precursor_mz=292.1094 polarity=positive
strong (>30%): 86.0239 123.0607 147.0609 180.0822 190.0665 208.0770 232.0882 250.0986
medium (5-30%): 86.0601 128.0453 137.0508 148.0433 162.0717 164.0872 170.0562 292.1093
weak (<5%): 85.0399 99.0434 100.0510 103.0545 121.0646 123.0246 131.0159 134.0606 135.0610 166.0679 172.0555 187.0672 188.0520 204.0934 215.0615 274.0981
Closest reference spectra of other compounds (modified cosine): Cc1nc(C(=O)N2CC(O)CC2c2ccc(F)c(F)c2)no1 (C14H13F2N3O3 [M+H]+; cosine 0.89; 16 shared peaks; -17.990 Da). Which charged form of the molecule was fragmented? [M+H]+. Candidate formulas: C6H16ClF2N7O2 (-0.3 ppm), C14H14FN3O3 (+0.7 ppm), C10H13N9S (+2.3 ppm), C17H13N3O2 (+4.6 ppm), C12H11F2N7 (-7.8 ppm); 37 CHNOPSFCl formulas within 10 ppm. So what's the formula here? C14H14FN3O3. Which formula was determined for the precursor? C14H15FN3O3+. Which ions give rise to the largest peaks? 250.0986 C12H13FN3O2+; 208.0770 C11H11FNO2+; 147.0609 C10H8F+. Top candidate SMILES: C1(c2cccc(F)c2)CC(O)CN1C(=O)c1noc(C)n1. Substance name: 5-(3-fluorophenyl)-1-(5-methyl-1,2,4-oxadiazole-3-carbonyl)pyrrolidin-3-ol. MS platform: Bruker timsTOF Pro 2. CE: 20 eV. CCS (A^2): 163.0.
